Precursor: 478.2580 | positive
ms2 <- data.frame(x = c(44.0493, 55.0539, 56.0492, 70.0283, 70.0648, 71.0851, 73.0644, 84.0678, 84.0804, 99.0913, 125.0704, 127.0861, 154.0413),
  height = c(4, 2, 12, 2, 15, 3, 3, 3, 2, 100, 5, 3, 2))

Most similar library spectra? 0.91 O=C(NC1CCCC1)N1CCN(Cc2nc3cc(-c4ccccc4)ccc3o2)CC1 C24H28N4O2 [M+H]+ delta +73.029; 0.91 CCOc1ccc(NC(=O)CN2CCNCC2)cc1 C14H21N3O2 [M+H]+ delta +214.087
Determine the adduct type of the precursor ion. [M+H]+
Deduce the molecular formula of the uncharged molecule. C24H36ClN5O3
Elemental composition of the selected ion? C24H37ClN5O3+
Predicted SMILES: C1CN(CC(=O)Nc2ccccc2Cl)CCN1C(=O)NC1CCN(C(=O)C(CC)CC)CC1
MS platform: Orbitrap ID-X
Which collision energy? NCE 60
